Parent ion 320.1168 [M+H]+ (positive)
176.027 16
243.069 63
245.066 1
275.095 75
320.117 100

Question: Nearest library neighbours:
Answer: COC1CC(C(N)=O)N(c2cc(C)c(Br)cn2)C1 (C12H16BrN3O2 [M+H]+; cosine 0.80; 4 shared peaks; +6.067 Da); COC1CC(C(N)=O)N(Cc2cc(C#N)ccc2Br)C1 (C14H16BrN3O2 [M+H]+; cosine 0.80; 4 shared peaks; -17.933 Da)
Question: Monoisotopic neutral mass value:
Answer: 319.1088
Question: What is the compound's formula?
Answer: C16H18ClN3O2
Question: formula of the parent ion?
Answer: C16H19ClN3O2+
Question: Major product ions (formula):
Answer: 275.095 C15H16ClN2O+, 243.069 C14H12ClN2+, 176.027 C10H7ClN+
Question: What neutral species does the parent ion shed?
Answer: CH3NO (formamide (or NH3 + CO)) to 275.095
Question: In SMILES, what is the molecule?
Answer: COC1CC(C(N)=O)N(Cc2cc(Cl)cc3cccnc23)C1
Question: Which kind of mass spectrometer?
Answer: Bruker timsTOF Pro 2
Question: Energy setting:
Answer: 20 eV
Question: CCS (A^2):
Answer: 167.1
